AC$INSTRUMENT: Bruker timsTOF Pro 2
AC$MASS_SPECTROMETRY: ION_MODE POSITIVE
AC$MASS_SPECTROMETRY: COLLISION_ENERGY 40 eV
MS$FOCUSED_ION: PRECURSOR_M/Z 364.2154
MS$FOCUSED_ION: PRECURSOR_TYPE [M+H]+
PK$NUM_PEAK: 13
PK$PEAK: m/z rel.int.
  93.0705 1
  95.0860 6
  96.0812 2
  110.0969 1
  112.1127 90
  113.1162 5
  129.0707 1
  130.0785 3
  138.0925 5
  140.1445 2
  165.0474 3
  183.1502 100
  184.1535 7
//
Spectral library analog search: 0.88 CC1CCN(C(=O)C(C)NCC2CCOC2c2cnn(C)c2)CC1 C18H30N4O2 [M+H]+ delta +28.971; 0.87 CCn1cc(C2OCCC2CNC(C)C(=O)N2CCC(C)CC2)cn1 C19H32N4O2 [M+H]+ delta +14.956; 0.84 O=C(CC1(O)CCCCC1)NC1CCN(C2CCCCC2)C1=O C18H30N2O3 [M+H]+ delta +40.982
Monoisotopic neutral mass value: 363.2077
Possible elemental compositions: C20H30ClN3O (+1.1 ppm), C18H29N5OS (-3.2 ppm), C12H28F3N5O4 (-3.3 ppm), C13H27ClFN9 (+5.3 ppm), C16H25F4N5 (+9.7 ppm); 30 CHNOPSFCl formulas within 10 ppm
What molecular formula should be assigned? C20H30ClN3O
Fragment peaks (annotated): 183.1502 C10H19N2O+, 138.0925 C8H12NO+, 130.0785 C10H10+, 112.1127 C7H14N+, 95.0860 C7H11+
Report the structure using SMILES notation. CN(C)CCC1CCN(C(=O)NC2CC(c3ccccc3Cl)C2)CC1
